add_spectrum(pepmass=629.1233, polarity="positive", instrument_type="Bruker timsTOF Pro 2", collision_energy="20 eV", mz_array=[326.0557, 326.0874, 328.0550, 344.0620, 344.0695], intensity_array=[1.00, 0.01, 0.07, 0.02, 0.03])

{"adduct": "[2M+Na]+", "neutral_mass": "303.0662", "formula": "C16H14ClNO3"}
